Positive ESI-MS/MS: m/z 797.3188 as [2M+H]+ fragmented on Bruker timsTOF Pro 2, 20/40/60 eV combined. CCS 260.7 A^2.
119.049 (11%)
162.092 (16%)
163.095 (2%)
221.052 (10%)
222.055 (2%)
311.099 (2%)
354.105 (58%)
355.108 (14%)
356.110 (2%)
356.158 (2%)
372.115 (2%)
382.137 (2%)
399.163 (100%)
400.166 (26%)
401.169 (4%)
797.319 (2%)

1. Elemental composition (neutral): C21H20F2N4O2
2. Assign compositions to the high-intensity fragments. 354.105 C19H14F2N3O2+, 221.052 C11H7F2N2O+, 162.092 C10H12NO+, 119.049 C8H7O+
3. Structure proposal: c1cc(F)c(-n2cc(C)c(C(=O)NCc3cccc(C(=O)NCC)c3)n2)c(F)c1
